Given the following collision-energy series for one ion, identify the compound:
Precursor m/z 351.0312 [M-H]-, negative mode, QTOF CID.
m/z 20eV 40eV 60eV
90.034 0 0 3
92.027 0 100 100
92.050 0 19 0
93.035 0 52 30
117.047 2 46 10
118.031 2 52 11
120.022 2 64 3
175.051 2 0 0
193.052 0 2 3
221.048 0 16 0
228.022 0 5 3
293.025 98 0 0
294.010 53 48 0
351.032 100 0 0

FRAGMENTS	294.010 C14H10Cl2NO2-, 93.035 C6H5O-, 92.050 C6H6N-
FORMULA	C16H14Cl2N2O3
SMILES	NC(=O)COc1ccc(C(=O)NCc2ccc(Cl)cc2Cl)cc1
